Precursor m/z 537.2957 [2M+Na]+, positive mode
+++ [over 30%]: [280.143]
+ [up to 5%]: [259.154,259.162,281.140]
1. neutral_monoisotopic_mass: 257.1528
2. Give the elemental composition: C15H19N3O
3. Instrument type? Bruker timsTOF Pro 2
4. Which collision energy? 40 eV
5. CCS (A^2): 233.7
